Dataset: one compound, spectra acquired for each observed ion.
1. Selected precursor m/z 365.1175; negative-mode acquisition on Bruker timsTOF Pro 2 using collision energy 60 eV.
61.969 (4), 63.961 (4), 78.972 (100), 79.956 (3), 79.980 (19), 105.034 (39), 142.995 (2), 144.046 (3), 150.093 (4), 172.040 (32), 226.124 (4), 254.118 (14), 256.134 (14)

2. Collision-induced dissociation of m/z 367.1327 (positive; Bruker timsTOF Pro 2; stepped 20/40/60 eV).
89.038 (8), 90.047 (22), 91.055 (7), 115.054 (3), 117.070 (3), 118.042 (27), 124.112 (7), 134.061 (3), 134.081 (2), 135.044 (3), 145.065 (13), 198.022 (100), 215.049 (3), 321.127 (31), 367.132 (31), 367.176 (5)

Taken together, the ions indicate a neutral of 366.1248 from 365.1175 as [M-H]-; 366.1254 from 367.1327 as [M+H]+.
Formula: C17H22N2O5S. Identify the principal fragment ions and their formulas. from the [M+H]+ precursor, 321.127 C16H21N2O3S+; 198.022 C8H8NO3S+; 118.042 C8H6O+; 90.047 C7H6+; 89.038 C7H5+. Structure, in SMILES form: NS(=O)(=O)Cc1cccc(C(=O)N2C(C(=O)O)CC3CCCCC32)c1.
